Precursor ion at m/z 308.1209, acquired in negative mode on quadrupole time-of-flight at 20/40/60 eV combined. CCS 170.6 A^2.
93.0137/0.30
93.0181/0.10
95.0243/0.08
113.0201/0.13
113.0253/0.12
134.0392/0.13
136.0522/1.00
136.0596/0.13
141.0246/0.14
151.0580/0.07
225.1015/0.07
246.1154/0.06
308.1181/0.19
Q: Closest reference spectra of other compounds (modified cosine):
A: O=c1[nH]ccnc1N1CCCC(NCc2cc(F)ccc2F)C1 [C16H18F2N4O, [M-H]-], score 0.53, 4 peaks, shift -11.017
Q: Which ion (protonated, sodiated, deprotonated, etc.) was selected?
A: [M-H]-
Q: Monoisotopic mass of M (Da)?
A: 309.1289
Q: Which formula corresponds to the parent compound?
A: C15H17F2N3O2
Q: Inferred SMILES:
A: CCC(NC(=O)NCc1cc(C)no1)c1ccc(F)cc1F
